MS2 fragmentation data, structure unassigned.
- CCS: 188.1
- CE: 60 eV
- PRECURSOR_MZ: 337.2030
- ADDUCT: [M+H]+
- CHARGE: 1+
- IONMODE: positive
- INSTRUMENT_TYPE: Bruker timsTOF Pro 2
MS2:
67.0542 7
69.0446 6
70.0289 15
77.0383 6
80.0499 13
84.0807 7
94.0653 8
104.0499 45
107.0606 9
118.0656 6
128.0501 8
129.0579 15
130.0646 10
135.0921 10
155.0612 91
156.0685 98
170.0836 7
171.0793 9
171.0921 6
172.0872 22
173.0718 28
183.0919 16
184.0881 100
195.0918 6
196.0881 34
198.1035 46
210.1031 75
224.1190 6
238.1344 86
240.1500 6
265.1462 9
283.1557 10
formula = C20H24N4O
name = N-(cyclopropylmethyl)-1-(2-phenylpyrimidin-4-yl)piperidine-3-carboxamide
smiles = O=C(NCC1CC1)C1CCCN(c2ccnc(-c3ccccc3)n2)C1
